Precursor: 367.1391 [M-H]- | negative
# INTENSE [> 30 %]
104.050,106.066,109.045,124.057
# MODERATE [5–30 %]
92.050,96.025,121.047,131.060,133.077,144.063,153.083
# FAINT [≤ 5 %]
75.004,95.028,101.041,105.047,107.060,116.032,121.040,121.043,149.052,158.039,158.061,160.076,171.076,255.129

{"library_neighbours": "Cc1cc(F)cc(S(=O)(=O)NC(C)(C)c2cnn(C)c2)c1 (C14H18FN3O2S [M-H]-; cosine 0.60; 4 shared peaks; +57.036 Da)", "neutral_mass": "368.1460", "candidate_formulas": "C17H19F3N4O2 (+1.0 ppm), C16H26F2O5S (-1.4 ppm), C18H24O8 (-2.0 ppm), C14H20F4N4O3 (-2.1 ppm), C12H17F5N8 (-8.8 ppm); 86 CHNOPSFCl formulas within 10 ppm", "formula": "C17H19F3N4O2", "fragments": "109.045 C7H6F-", "smiles": "O=C(O)c1nnn(C2CCN(CCc3cccc(F)c3)CC2)c1C(F)F", "instrument": "Bruker timsTOF Pro 2", "collision_energy": "40 eV", "ccs": "209.3"}
